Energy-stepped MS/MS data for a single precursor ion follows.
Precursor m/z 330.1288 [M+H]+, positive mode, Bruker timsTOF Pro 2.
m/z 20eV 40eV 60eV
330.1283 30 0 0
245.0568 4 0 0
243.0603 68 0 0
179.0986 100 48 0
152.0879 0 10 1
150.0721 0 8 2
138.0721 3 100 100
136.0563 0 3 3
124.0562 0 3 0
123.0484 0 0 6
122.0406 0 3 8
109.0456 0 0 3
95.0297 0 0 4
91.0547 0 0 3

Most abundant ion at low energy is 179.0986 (C10H12FN2+); at high energy it is 138.0721 (C8H9FN+).
1. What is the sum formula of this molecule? C14H20FN3O3S
2. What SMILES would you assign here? N1(c2ccc(F)cc2)CCN(S(=O)(=O)N2CCOCC2)CC1
